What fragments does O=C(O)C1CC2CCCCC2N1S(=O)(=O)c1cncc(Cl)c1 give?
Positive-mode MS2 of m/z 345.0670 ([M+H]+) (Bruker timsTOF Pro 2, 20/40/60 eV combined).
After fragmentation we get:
big peaks (above 30% of base peak): 168.1024,345.0673
mid-size peaks (5-30%): 95.0863,113.0034,114.0110,122.0972
small peaks (below 5%): 79.0550,81.0711,105.0706,130.0059,177.9728,192.9841,248.9744
